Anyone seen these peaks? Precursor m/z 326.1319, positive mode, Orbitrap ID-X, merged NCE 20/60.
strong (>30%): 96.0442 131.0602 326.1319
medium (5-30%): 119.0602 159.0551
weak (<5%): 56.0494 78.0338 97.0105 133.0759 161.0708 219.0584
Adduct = [M+H]+
Formula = C18H19N3OS
Smiles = Cc1nc2ccccn2c1C(=O)N1CCC(c2cccs2)CC1
